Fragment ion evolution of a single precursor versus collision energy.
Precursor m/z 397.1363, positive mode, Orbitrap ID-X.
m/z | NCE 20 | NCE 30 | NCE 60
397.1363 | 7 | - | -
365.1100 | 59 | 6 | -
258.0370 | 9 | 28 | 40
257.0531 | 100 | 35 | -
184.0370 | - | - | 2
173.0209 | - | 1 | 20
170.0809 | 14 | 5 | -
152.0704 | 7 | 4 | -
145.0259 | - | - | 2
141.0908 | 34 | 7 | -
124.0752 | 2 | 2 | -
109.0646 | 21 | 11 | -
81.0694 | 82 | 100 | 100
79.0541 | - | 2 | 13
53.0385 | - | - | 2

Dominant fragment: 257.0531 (C11H8F3N2O2+) at low energy, 81.0694 (C6H9+) at high energy.
adduct: [M+H]+
fragments: 365.1100 C18H16F3N2O3+, 257.0531 C11H8F3N2O2+, 170.0809 C8H12NO3+, 141.0908 C8H13O2+, 109.0646 C7H9O+, 81.0694 C6H9+, 79.0541 C6H7+
formula: C19H19F3N2O4
smiles: COC(=O)C1CCC(NC(=O)c2cc(-c3ccccc3C(F)(F)F)on2)CC1
